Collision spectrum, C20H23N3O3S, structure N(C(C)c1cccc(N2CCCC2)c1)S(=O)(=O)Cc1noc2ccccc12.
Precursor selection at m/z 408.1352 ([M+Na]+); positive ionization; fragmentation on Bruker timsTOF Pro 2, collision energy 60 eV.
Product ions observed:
major [above 30% of base peak] | 174.128 [C12H16N+], 172.111
moderate [5-30%] | 91.052, 118.060, 173.124, 105.069 [C8H9+], 91.054 [C7H7+], 144.081 [C10H10N+], 145.090, 132.079, 117.070 [C9H9+]
minor [below 5%] | 104.054, 117.062, 77.038 [C6H5+], 118.066 [C8H8N+]
CCS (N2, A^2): 192.1
